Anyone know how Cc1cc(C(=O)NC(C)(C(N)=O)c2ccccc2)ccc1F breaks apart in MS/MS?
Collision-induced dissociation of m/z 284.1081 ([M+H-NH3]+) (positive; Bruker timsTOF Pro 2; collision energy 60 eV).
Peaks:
| Peak m/z | int | Annotation |
| :--- | :--- | :--- |
| 83.0295 | 26 |  |
| 89.0388 | 3 | C7H5+ |
| 109.0455 | 100 | C7H6F+ |
| 137.0421 | 32 |  |
Ion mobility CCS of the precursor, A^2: 169.3
